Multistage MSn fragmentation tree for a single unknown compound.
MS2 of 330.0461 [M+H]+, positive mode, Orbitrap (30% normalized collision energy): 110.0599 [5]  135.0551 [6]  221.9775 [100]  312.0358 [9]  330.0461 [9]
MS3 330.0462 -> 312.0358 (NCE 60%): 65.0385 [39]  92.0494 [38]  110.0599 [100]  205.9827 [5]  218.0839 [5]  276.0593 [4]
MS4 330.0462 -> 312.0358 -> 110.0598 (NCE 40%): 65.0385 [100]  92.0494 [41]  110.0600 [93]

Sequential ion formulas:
C16H13ClN3OS+ -(H2O)-> C16H11ClN3S+
FORMULA	C16H12ClN3OS
SMILES	O=C(NCc1ccccn1)c1sc(Cl)nc1-c1ccccc1
